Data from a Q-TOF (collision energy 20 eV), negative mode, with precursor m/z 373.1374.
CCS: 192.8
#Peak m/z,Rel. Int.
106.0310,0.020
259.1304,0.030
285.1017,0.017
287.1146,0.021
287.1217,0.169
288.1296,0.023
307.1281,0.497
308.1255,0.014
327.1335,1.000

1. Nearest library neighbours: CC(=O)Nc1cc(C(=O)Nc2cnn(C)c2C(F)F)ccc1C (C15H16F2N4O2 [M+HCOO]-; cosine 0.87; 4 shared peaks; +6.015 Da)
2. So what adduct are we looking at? [M+HCOO]-
3. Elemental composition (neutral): C16H19F3N2O2
4. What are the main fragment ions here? 327.1335 C16H18F3N2O2-
5. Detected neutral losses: CH2O2 (formic acid from the adduct) to 327.1335
6. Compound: N-[(3,3-difluorocyclobutyl)methyl]-3-fluoro-4-(morpholin-4-yl)benzamide
7. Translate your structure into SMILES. C1COCCN1c1ccc(C(=O)NCC2CC(F)(F)C2)cc1F
